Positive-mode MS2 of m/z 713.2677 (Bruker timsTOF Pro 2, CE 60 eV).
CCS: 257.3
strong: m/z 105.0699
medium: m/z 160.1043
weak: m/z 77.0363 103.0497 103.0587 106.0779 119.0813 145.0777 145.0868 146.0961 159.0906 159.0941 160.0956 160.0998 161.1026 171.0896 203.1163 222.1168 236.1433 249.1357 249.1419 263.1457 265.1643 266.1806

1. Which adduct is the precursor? [2M+H]+
2. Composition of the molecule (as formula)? C18H20N4O2S
3. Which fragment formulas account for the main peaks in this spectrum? 105.0699 C8H9+
4. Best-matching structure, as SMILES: Cc1ccc(CS(=O)(=O)Cc2nnnn2-c2c(C)cccc2C)cc1
